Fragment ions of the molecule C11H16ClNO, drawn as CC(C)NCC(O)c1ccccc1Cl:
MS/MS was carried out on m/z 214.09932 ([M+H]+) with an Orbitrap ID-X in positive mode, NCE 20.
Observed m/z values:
strong (>30%): 154.04173 196.08861
medium (5-30%): 214.09933
weak (<5%): 118.06507
